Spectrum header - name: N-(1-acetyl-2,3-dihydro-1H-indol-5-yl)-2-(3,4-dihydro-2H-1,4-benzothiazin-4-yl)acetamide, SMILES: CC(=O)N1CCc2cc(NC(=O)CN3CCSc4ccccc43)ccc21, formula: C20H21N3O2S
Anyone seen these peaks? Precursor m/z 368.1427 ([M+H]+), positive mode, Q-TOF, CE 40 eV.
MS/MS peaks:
<mz>164.0534 136.0220 166.0498 151.0454 149.0303 138.0185 130.0652 175.0865</mz>
<y>1.00 0.50 0.05 0.03 0.03 0.03 0.03 0.03</y>
<annotation>"C9H10NS+" "C7H6NS+" "" "C8H9NS+" "C8H7NS+" "" "C9H8N+" "C10H11N2O+"</annotation>
CCS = 191.3
